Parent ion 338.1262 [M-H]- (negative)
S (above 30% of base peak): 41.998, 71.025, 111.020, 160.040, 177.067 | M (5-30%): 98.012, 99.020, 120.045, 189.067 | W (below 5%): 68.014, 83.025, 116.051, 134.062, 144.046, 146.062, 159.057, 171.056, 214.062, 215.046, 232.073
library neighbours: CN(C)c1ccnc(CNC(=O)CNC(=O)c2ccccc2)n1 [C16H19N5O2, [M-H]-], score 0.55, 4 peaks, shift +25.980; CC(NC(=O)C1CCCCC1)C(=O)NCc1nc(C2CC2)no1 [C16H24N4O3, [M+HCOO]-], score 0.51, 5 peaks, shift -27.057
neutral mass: 339.1331
formula: C17H17N5O3
fragments: 177.067 C9H9N2O2-, 160.040 C9H6NO2-, 111.020 C4H3N2O2-, 71.025 C2H3N2O-, 41.998 CNO-
diagnostic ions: 41.998 = cyanate
smiles: Cn1cccc1-c1noc(CNC(=O)CNC(=O)c2ccccc2)n1
instrument: Orbitrap ID-X
collision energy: 30% (normalized)
